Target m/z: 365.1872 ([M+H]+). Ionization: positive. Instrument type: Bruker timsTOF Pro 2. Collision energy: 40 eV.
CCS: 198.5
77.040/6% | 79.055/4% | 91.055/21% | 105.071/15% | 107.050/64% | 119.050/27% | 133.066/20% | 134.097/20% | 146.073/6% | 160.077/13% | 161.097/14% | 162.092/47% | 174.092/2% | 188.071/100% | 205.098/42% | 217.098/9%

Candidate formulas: C16H30Cl2N4O (+0.7 ppm), C20H29O4P (-1.2 ppm), C22H24N2O3 (+3.4 ppm), C17H33ClN2S2 (+7.0 ppm), C22H27ClF2 (+8.2 ppm); 58 CHNOPSFCl formulas within 10 ppm. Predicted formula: C22H24N2O3. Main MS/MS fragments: 205.098 C11H13N2O2+; 188.071 C11H10NO2+; 162.092 C10H12NO+; 134.097 C9H12N+; 133.066 C9H9O+; 119.050 C8H7O+; 107.050 C7H7O+; 91.055 C7H7+. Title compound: N-{[2-(cyclopropylmethoxy)phenyl]methyl}-3,3-dimethyl-2-oxo-2,3-dihydro-1H-indole-6-carboxamide. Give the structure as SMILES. CC1(C)C(=O)Nc2cc(C(=O)NCc3ccccc3OCC3CC3)ccc21.
